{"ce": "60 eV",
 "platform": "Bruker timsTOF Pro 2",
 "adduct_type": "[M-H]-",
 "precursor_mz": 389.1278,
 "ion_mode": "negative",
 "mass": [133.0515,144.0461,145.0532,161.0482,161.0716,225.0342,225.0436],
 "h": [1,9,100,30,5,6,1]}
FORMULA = C18H22N4O4S
SMILES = Cn1cc(C2CN(S(=O)(=O)c3ccc4c(c3)CCC(=O)N4)CC2CO)cn1
